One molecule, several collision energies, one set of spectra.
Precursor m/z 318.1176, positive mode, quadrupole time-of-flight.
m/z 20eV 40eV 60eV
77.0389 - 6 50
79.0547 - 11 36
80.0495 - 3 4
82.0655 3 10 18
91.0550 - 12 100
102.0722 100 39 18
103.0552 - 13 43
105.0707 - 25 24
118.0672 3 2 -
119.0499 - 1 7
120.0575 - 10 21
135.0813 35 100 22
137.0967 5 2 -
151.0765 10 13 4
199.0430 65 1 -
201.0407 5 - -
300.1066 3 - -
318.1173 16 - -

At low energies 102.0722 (C5H9FN+) dominates the spectrum; 91.0550 (C4H8FO+) does so at high energies.
Identify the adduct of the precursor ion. [M+H]+
What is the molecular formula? C14H20FNO4S
What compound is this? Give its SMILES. COc1cc(C)c(S(=O)(=O)N2CC(F)CC2CO)cc1C
